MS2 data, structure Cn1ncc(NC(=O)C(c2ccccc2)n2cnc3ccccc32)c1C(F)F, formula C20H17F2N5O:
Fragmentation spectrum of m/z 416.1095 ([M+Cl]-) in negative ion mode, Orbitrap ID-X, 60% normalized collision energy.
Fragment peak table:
207.0928:100.0 [C14H11N2-]
147.0562:75.2
129.0456:47.6 [C8H5N2-]
102.0346:34.6 [C7H4N-]
205.0771:12.3 [C14H9N2-]
92.0502:7.0
206.0850:5.7
117.0456:5.1 [C7H5N2-]
173.0358:3.1
145.0407:2.4
